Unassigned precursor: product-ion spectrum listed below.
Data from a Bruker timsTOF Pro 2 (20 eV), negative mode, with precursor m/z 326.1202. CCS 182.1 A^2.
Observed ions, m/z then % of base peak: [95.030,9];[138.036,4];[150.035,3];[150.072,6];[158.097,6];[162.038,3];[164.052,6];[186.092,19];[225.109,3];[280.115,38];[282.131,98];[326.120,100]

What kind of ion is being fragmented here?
[M-H]-
Top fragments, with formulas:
282.131 C18H17FNO-; 280.115 C18H15FNO-; 186.092 C12H12NO-
Looking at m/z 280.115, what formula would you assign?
C18H15FNO-
What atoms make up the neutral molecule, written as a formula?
C19H18FNO3
RDBE:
11
Elucidated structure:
O=C(O)c1ccccc1C1CCN(C(=O)c2ccc(F)cc2)CC1
